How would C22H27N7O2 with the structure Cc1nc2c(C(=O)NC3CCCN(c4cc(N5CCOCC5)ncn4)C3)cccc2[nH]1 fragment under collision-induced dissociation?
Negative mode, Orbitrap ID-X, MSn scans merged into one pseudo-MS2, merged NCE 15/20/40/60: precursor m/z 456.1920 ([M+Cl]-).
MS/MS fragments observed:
Abundant, > 30 %: 131.062 [C8H7N2-] 174.067 [C9H8N3O-] 420.216 [C22H26N7O2-]
Less abundant, 5–30 %: 110.036 130.054 [C8H6N2-] 156.057 [C9H6N3-] 179.094 [C8H11N4O-] 240.115 [C14H14N3O-]
